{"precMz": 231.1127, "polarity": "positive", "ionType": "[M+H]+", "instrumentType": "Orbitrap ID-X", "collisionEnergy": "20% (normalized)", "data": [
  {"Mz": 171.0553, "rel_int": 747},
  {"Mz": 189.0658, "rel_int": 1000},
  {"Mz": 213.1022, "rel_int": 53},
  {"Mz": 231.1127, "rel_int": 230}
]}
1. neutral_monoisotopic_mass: 230.1055
2. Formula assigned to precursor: C13H15N2O2+
3. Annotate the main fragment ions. 213.1022 C13H13N2O+; 189.0658 C10H9N2O2+; 171.0553 C10H7N2O+
4. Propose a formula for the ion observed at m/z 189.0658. C10H9N2O2+
5. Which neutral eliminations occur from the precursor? H2O (water) to 213.1022, C3H6 (propene) to 189.0658
6. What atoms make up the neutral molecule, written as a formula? C13H14N2O2
7. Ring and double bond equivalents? 8
8. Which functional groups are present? carboxylic acid; benzene ring; pyrazole
9. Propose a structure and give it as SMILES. CC(C)n1ncc(C(=O)O)c1-c1ccccc1
